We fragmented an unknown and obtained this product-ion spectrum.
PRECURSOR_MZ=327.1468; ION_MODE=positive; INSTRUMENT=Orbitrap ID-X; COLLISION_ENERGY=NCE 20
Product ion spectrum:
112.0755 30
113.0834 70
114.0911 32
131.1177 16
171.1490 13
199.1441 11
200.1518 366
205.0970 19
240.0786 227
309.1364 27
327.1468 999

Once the [M+H]+ adduct is accounted for, M = 327.1468 - 1.0073 = 326.1395 Da.
19 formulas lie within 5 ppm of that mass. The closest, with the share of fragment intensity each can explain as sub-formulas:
C15H23N2O4P -0.1 ppm, 100%
C16H23ClN2O3 -0.6 ppm, 100%
C14H19FN4O4 +1.5 ppm, 97%
C11H20F2N4O5 -2.0 ppm, 98%
Fragment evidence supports C16H23ClN2O3 and C15H23N2O4P equally; accepted formula C16H23ClN2O3 at -0.6 ppm with RDBE 6.
Subformula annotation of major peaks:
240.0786 C12H15ClNO2+, loss of morpholine (C4H9NO)
200.1518 C10H20N2O2+, loss of C6H4ClO
114.0911 C6H12NO+, loss of C10H12ClNO2
113.0834 C6H11NO+, loss of C10H13ClNO2
112.0755 C6H10NO+, loss of C10H14ClNO2
Fragment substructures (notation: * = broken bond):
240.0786 *CCNC(=O)C(C)(C)Oc1ccc(Cl)cc1
200.1518 *C(C)(C)C(=O)NCCN1CCOCC1
114.0911 *CCN1CCOCC1
113.0834 *CCN1CCOCC1
Final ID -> C(CNC(=O)C(C)(C)Oc1ccc(Cl)cc1)N1CCOCC1 | C16H23ClN2O3
